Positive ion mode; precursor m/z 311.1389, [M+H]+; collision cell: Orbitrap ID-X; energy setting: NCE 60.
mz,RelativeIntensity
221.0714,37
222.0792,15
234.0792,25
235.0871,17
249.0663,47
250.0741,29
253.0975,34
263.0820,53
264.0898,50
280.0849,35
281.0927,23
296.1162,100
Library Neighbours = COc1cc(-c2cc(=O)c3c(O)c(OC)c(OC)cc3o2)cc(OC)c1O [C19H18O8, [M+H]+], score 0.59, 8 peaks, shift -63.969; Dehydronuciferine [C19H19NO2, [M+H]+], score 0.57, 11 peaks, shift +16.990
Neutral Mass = 310.1317
Formula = C18H18N2O3
Rdbe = 11
Smiles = COc1ccc(-c2ccnc3c(OC)ccc(N)c23)cc1OC
